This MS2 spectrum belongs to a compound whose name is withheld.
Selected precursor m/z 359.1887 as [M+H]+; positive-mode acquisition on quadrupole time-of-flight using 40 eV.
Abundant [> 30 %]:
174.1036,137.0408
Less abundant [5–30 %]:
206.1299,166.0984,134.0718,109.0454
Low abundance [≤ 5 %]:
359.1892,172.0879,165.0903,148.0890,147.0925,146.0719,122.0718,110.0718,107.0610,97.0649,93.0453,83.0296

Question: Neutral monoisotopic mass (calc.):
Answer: 358.1805
Question: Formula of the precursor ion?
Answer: C19H24FN4O2+
Question: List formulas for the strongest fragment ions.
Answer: 137.0408 C8H6FO+, 134.0718 C7H8N3+, 109.0454 C7H6F+
Question: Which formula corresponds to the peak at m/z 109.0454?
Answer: C7H6F+
Question: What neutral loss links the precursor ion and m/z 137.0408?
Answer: C11H18N4O
Question: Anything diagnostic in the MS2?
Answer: 109.0454 = fluorobenzyl
Question: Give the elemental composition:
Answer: C19H23FN4O2
Question: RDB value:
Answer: 10
Question: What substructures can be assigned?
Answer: amide; methoxy; aniline nitrogen; benzene ring; pyrrolidine; pyrimidine; aryl fluoride
Question: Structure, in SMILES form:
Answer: COC1CC(CNC(=O)c2ccc(F)c(C)c2)N(c2cc(C)ncn2)C1
Question: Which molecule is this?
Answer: 4-fluoro-N-{[(2S,4S)-4-methoxy-1-(6-methylpyrimidin-4-yl)pyrrolidin-2-yl]methyl}-3-methylbenzamide
